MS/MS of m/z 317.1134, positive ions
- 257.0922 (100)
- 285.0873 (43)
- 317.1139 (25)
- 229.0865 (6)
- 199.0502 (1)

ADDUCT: [M+H]+
CANDIDATE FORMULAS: C16H16N2O5 (+0.6 ppm), C13H17FN2O6 (-3.0 ppm), C14H15F3N2O3 (+8.4 ppm); 59 CHNOPSFCl formulas within 10 ppm
FORMULA: C16H16N2O5
SMILES: C(=O)(Cn1nc(-c2ccc3c(c2)OCCCO3)ccc1=O)OC
INSTRUMENT: Bruker timsTOF Pro 2
COLLISION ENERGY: 20 eV
CCS: 172.2
